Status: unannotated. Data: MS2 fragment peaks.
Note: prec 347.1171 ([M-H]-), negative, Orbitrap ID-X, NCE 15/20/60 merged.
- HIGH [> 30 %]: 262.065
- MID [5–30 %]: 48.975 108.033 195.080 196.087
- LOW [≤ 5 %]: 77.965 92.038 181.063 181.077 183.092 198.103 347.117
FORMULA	C16H20N4O3S
GROUPS	aniline nitrogen, sulfonamide, urea, benzene ring, pyridine
SMILES	Cc1cccc(Nc2ccncc2S(=O)(=O)NC(=O)NC(C)C)c1
NAME	Torasemide
